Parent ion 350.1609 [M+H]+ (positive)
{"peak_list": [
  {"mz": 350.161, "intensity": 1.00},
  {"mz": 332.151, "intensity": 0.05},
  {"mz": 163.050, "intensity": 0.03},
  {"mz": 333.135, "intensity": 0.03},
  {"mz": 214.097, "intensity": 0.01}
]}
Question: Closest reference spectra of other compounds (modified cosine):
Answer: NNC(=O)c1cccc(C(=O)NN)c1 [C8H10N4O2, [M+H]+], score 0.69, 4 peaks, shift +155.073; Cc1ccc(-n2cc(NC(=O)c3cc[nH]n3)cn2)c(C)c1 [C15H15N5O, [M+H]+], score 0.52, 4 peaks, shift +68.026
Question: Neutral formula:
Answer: C19H19N5O2
Question: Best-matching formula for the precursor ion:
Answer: C19H20N5O2+
Question: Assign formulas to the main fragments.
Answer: 333.135 C19H17N4O2+; 332.151 C19H18N5O+; 163.050 C8H7N2O2+
Question: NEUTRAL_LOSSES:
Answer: H3N (ammonia) to 333.135; H2O (water) to 332.151
Question: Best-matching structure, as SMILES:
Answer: Cc1cc(C)cc(-c2cc(NC(=O)c3ccc(NC(N)=O)cc3)n[nH]2)c1
Question: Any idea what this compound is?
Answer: 4-(carbamoylamino)-N-[3-(3,5-dimethylphenyl)-1H-pyrazol-5-yl]benzamide
Question: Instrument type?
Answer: Orbitrap ID-X
Question: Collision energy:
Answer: NCE 15%
